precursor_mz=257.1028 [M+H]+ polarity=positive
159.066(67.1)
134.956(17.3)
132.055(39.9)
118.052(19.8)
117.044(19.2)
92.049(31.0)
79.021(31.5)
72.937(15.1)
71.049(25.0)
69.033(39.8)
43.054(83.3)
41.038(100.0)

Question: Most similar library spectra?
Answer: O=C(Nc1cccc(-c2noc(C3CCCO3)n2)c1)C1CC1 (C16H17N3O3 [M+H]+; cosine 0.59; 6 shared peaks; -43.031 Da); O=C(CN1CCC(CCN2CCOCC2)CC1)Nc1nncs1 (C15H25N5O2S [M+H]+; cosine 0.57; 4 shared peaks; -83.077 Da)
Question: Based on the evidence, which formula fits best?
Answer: C13H12N4O2
Question: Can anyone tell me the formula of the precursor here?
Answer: C13H13N4O2+
Question: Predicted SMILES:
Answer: c1ccc2c(-c3noc(C4CCOC4)n3)n[nH]c2c1
Question: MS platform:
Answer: Orbitrap ID-X
Question: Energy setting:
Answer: NCE 60
